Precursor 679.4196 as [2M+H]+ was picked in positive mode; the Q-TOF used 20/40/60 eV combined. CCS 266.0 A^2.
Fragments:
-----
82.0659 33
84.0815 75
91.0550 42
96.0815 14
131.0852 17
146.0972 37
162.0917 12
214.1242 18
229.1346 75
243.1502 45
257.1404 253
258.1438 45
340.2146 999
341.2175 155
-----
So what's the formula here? C19H25N5O. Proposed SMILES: Cc1c(C(=O)N(Cc2ccccc2)C2CC2)nnn1C1CCNCC1. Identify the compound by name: N-benzyl-N-cyclopropyl-5-methyl-1-(piperidin-4-yl)-1H-1,2,3-triazole-4-carboxamide.
